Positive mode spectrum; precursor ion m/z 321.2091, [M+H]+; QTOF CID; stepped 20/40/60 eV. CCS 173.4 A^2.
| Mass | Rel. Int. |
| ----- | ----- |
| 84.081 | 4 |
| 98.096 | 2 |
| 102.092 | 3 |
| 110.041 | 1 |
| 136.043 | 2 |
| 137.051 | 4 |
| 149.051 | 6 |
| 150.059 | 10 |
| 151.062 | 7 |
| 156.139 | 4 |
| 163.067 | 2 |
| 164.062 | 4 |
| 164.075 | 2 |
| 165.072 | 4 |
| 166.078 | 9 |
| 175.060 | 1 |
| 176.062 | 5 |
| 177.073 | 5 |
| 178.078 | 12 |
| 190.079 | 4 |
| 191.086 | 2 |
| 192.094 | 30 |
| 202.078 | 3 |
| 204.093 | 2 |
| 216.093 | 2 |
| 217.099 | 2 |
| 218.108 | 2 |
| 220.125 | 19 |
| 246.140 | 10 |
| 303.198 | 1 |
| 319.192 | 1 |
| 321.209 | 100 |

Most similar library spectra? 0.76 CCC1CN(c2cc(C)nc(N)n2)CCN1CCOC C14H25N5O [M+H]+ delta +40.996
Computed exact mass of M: 320.2012
MolecularFormula: C17H25FN4O
Identify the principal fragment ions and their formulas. 220.125 C12H15FN3+, 192.094 C10H11FN3+, 178.078 C9H9FN3+
What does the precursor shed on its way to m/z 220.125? C5H11NO
In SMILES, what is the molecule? CCC1CN(c2nc3ccc(F)cc3n2C)CCN1CC(C)O
